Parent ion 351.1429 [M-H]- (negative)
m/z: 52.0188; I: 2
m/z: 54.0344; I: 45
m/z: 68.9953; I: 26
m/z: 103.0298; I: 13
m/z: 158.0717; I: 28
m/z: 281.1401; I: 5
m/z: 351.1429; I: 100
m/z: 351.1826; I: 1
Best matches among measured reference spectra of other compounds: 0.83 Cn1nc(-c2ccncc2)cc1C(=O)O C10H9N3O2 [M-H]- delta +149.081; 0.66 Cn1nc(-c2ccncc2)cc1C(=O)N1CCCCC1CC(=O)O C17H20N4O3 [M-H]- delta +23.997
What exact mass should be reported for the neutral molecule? 352.1511
Which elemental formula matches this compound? C17H19F3N4O
Which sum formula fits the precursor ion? C17H18F3N4O-
Product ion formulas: 281.1401 C16H17N4O-, 158.0717 C9H8N3-, 68.9953 CF3-
Groups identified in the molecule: amide; pyridine; pyrazole; trifluoromethyl
Structure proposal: c1ccncc1-c1cc(C(=O)NC2(C(F)(F)F)CCCCC2)n(C)n1
MS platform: Orbitrap ID-X
CE: merged NCE 20/45/60
